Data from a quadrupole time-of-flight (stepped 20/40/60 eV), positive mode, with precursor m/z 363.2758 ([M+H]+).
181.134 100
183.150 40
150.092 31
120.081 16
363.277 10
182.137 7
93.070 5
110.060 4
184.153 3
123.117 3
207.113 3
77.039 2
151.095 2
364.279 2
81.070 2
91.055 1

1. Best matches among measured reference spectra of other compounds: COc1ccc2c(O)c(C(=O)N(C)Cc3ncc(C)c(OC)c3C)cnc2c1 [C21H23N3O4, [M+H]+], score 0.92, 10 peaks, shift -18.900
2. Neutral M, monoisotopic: 362.2682
3. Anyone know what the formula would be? C20H34N4O2
4. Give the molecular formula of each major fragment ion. 183.150 C10H19N2O+; 181.134 C10H17N2O+; 150.092 C9H12NO+; 120.081 C8H10N+; 93.070 C7H9+
5. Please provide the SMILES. COc1c(C)cnc(CN(C)C(=O)NC2CC(C)(C)NC(C)(C)C2)c1C
